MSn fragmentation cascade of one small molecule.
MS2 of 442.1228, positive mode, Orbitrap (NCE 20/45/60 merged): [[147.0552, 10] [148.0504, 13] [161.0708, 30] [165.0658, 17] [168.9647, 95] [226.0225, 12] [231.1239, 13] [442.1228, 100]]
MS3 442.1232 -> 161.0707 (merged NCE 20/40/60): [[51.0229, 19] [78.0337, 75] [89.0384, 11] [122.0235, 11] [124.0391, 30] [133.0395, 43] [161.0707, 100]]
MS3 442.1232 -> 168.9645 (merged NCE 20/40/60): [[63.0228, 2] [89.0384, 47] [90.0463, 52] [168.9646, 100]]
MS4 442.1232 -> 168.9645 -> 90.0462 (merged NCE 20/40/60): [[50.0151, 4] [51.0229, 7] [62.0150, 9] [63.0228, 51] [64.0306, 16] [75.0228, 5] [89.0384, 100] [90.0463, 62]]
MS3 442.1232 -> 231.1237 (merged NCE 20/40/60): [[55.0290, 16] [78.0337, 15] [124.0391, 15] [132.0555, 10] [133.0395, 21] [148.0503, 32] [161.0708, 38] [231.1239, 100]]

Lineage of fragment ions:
C21H25BrN5O+ -(C14H19N5O)-> C7H6Br+ -(Br)-> C7H6+
C21H25BrN5O+ -(C9H10BrN)-> C12H15N4O+
Precursor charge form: [M+H]+. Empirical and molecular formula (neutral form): C21H24BrN5O. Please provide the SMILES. CCc1noc(-c2cccnc2N2CCCN(Cc3ccc(Br)cc3)CC2)n1. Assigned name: 1-[(4-BROMOPHENYL)METHYL]-4-[3-(3-ETHYL-1,2,4-OXADIAZOL-5-YL)PYRIDIN-2-YL]-1,4-DIAZEPANE.
